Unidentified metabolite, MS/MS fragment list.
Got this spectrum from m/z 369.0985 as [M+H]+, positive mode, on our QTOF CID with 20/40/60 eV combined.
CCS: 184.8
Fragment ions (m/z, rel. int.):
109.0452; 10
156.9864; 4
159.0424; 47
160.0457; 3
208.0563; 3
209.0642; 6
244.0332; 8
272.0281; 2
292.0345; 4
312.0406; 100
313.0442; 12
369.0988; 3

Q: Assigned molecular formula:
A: C18H16ClF3N2O
Q: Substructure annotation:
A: amide, aniline nitrogen, benzene ring, trifluoromethyl, aryl chloride
Q: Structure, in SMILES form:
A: O=C(NC1CC1)c1ccc(NCc2ccccc2C(F)(F)F)cc1Cl
